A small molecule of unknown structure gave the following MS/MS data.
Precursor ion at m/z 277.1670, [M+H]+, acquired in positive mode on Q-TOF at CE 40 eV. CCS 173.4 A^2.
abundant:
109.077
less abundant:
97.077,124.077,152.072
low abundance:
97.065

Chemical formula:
C14H20N4O2
Can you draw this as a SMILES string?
Cc1c(CNC(=O)c2ncoc2C(C)(C)C)cnn1C
